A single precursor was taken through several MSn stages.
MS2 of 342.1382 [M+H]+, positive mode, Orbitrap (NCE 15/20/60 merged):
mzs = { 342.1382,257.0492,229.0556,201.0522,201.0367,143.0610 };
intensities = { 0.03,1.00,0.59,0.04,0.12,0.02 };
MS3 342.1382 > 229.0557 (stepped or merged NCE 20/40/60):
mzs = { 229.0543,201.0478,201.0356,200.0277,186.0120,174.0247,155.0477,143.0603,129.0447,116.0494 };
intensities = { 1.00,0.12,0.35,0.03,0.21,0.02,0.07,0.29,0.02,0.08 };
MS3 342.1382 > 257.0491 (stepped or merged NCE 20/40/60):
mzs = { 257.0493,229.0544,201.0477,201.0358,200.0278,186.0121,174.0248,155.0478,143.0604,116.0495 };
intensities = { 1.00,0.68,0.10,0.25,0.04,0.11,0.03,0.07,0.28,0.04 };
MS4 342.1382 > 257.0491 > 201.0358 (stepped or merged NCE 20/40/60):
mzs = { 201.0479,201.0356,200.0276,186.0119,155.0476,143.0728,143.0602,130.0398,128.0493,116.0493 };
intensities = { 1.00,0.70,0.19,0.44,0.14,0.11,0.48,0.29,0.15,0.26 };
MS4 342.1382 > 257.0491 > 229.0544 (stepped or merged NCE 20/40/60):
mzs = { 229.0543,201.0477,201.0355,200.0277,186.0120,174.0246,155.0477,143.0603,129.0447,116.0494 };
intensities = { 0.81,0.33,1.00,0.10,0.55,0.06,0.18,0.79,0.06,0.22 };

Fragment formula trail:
C17H20N5OS+ -(C5H11N)-> C12H9N4OS+ -(CO)-> C11H9N4S+
What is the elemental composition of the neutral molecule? C17H19N5OS
Report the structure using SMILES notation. c1ccc2c(c1)c1nnc(SCC(=O)N3CCCCC3)nc1n2C
